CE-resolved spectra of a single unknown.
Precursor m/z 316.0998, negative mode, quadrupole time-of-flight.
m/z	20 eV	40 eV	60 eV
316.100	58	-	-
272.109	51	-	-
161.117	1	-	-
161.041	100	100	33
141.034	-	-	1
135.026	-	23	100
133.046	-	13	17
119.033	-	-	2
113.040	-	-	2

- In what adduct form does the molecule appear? [M-H]-
- What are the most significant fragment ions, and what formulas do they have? 272.109 C16H15FNO2-, 161.041 C10H6FO-, 133.046 C9H6F-
- State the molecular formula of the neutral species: C17H16FNO4
- Translate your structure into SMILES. O=C(O)C1CCCN(C(=O)c2occc2-c2ccc(F)cc2)C1
